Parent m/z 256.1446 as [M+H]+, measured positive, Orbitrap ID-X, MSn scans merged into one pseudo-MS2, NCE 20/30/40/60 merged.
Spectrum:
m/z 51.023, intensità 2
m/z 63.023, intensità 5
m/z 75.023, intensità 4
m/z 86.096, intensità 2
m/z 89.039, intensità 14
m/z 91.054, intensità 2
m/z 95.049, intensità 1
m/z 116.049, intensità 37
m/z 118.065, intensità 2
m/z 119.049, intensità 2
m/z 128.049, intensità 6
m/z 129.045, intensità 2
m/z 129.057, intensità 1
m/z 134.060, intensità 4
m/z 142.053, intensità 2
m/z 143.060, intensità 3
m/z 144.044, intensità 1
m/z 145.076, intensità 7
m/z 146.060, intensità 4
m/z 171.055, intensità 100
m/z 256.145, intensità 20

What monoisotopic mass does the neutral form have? 255.1372
Which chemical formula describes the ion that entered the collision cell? C15H18N3O+
Fragment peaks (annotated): 171.055 C10H7N2O+; 145.076 C9H9N2+; 128.049 C9H6N+
Determine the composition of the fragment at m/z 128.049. C9H6N+
Interpret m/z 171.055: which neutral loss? C5H11N
Formula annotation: C15H17N3O
Q: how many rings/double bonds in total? 9
Functional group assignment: urea, benzene ring, pyridine
Inferred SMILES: O=C(Nc1cnc2ccccc2c1)NC1CCCC1
